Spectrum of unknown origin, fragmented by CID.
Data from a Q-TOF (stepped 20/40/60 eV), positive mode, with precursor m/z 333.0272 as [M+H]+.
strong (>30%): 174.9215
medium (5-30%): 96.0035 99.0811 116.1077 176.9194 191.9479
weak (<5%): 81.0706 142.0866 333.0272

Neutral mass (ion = [M+H]+): 333.0272 - 1.0073 = 332.0199 Da.
Elemental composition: C12H17BrN2O2S, +1.5 ppm, RDBE 5.
Annotated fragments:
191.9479 C5H7BrNS+, loss of C7H11NO2
174.9215 C5H4BrS+, loss of C7H14N2O2
142.0866 C7H12NO2+, loss of C5H6BrNS
116.1077 C6H14NO+, loss of C6H4BrNOS
99.0811 C6H11O+, loss of C6H7BrN2OS
96.0035 C5H4S+, loss of C7H14BrN2O2
81.0706 C6H9+, loss of C6H9BrN2O2S
Likely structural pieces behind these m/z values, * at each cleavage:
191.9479 *NCc1cc(Br)cs1
174.9215 *Cc1cc(Br)cs1
142.0866 *C(=O)NCC1CCOCC1
116.1077 *NCC1CCOCC1
Compound: N(CC1CCOCC1)C(=O)NCc1cc(Br)cs1; Formula: C12H17BrN2O2S
